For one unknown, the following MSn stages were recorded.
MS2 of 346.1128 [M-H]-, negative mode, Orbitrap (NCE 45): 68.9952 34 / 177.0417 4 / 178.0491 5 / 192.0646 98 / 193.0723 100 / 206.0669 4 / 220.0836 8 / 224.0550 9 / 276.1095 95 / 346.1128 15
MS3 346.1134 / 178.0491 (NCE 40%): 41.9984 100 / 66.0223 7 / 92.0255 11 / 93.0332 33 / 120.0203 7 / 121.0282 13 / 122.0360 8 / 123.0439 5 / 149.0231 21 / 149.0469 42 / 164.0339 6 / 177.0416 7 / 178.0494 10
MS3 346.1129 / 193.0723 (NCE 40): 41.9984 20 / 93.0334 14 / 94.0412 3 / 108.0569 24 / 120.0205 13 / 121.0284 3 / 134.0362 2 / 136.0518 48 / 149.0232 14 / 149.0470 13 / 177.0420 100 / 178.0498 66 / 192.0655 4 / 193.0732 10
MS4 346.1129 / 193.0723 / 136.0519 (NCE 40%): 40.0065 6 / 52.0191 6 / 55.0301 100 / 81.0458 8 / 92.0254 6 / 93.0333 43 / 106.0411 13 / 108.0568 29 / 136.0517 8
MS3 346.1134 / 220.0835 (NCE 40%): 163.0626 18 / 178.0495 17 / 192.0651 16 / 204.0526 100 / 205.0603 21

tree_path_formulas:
C13H15F3N5O3-, minus C5H6F3NO gives C8H9N4O2-
C13H15F3N5O3-, minus C4H5F3O gives C9H10N5O2-
formula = C13H16F3N5O3
smiles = Cn1c(=O)c2[nH]c(CN3CCC(O)(C(F)(F)F)C3)nc2n(C)c1=O
